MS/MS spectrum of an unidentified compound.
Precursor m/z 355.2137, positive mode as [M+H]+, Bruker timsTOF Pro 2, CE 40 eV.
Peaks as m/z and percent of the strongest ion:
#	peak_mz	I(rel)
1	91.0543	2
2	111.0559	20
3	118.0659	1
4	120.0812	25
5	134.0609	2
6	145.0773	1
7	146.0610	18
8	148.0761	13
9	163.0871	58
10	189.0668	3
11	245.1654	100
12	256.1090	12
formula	C20H26N4O2
smiles	Cc1cc(C(=O)NC2CCCCC2)ccc1NCc1nnc(C2CC2)o1
